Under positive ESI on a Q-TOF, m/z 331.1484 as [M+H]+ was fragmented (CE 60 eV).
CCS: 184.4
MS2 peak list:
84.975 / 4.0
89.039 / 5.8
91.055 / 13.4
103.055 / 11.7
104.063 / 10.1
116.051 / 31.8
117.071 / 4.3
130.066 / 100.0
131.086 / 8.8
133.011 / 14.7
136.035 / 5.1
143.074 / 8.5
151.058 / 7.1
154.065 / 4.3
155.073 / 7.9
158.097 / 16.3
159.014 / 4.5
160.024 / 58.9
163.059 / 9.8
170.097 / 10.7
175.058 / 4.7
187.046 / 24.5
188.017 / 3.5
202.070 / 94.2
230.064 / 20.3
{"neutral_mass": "330.1402", "precursor_ion": "C18H23N2O2S+", "fragments": "202.070 C12H12NS+, 187.046 C11H9NS+, 160.024 C9H6NS+", "diagnostic_ions": "91.055 = benzyl/tropylium", "formula": "C18H22N2O2S", "rdbe": "9", "groups": "amide, benzene ring, morpholine, thiazole", "smiles": "CC1CN(C(=O)c2csc(-c3ccc(C(C)C)cc3)n2)CCO1", "name": "2-methyl-4-{2-[4-(propan-2-yl)phenyl]-1,3-thiazole-4-carbonyl}morpholine"}
